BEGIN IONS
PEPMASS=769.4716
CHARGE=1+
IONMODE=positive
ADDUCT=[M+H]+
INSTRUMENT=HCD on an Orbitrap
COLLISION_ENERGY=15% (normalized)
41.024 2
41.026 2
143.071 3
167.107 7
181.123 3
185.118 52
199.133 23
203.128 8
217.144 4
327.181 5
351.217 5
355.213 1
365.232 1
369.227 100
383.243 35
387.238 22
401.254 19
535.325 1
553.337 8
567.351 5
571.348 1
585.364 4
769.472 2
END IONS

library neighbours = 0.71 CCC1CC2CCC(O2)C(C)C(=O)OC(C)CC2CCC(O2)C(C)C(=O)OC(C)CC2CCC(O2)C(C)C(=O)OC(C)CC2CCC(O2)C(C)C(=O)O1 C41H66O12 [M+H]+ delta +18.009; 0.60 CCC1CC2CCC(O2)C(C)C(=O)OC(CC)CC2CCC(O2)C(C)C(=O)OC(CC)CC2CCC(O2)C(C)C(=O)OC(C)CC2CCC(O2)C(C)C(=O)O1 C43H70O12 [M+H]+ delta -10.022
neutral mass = 768.4660
formula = C41H68O13
fragments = 387.238 C20H35O7+; 383.243 C21H35O6+; 369.227 C20H33O6+; 199.133 C11H19O3+; 185.118 C10H17O3+
smiles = CCC(O)CC1CCC(C(C)C(=O)OC(C)CC2CCC(C(C)C(=O)OC(C)CC3CCC(C(C)C(=O)OC(C)CC4CCC(C(C)C(=O)O)O4)O3)O2)O1
